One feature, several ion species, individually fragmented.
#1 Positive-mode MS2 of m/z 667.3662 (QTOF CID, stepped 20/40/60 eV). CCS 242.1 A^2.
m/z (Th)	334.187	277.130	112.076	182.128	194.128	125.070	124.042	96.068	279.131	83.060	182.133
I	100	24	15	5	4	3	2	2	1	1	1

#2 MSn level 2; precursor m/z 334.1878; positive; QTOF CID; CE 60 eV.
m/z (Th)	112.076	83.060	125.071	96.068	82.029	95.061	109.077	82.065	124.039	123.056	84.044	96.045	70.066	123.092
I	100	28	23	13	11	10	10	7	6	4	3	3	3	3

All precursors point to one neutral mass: 333.1795 from 667.3662 as [2M+H]+, 333.1805 from 334.1878 as [M+H]+.
FORMULA: C16H23N5O3
FRAGMENTS: from the [2M+H]+ precursor, 334.187 C16H24N5O3+, 277.130 C13H17N4O3+, 194.128 C10H16N3O+, 182.128 C9H16N3O+, 112.076 C6H10NO+
SMILES: Cc1noc(C)c1C(=O)NCC1OCCN(C)C1c1cncn1C
